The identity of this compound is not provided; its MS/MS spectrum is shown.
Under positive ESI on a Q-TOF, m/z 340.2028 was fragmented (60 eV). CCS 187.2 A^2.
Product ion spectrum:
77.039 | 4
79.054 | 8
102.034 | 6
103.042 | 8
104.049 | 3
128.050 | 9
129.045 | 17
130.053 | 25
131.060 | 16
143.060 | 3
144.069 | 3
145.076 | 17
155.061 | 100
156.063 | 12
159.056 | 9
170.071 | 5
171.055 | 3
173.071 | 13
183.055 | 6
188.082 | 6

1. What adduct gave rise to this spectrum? [M+H]+
2. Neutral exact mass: 339.1947
3. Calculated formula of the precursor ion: C20H26N3O2+
4. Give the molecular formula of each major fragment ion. 131.060 C8H7N2+; 130.053 C8H6N2+; 129.045 C8H5N2+
5. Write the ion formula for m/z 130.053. C8H6N2+
6. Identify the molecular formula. C20H25N3O2
7. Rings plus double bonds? 10
8. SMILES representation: C1CCC2(C1)C(OCC)CC2N(C)C(=O)c1ccnc2ccncc12
